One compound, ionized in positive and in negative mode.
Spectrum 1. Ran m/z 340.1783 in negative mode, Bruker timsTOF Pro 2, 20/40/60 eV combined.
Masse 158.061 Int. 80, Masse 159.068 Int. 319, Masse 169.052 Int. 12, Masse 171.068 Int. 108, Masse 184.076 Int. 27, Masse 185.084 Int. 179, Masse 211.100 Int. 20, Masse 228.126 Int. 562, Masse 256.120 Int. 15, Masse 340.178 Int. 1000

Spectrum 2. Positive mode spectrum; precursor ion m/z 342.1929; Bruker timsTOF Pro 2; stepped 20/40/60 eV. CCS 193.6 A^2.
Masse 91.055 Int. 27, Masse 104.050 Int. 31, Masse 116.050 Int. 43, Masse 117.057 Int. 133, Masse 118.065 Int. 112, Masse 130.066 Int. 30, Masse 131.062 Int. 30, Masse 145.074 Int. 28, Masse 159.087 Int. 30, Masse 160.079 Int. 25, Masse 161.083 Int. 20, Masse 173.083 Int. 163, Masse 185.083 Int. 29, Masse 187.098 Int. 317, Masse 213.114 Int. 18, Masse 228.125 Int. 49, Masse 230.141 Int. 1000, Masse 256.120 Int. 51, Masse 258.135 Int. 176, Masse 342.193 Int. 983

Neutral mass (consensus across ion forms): 341.1856 from 340.1783 as [M-H]-, 341.1856 from 342.1929 as [M+H]+
FORMULA: C18H23N5O2
FRAGMENTS: from the [M+H]+ precursor, 258.135 C13H16N5O+; 230.141 C12H16N5+; 187.098 C10H11N4+; 173.083 C9H9N4+; 117.057 C8H7N+
SMILES: O=C(C(O)C1CCC1)N1CCN(c2cc(-c3cccnc3)n[nH]2)CC1
